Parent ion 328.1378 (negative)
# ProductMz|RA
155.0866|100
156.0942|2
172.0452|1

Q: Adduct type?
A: [M-H]-
Q: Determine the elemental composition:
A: C19H23NO2S
Q: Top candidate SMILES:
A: N(CC1(O)CCSCC1)C(=O)C(C)c1ccc2ccccc2c1
Q: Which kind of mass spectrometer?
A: Bruker timsTOF Pro 2
Q: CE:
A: 40 eV
Q: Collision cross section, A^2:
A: 184.3
